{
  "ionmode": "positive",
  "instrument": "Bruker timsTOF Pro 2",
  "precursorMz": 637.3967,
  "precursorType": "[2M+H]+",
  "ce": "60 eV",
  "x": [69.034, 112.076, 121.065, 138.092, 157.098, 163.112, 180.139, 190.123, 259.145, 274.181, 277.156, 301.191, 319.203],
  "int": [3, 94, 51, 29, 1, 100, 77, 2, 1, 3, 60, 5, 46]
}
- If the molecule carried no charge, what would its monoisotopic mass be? 318.1943
- What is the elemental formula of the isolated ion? C36H53N4O6+
- What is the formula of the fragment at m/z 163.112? C11H15O+
- Deduce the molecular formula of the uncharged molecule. C18H26N2O3
- Report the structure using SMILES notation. CCCOc1cccc(CCNC(=O)C2CC(C)CC(=O)N2)c1
